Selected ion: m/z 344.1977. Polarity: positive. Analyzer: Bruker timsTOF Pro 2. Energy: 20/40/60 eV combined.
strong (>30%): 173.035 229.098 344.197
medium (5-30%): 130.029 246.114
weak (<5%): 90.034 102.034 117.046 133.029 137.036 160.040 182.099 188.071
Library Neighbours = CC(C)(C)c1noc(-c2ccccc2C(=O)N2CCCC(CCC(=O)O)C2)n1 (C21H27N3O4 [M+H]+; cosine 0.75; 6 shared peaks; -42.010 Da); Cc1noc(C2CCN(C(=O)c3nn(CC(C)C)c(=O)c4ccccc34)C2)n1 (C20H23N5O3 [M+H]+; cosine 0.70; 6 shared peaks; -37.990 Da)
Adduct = [M+H]+
Formula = C19H25N3O3
Precursor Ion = C19H26N3O3+
Smiles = CC1CN(C(=O)c2ccccc2-c2nc(C(C)(C)C)no2)CC(C)O1
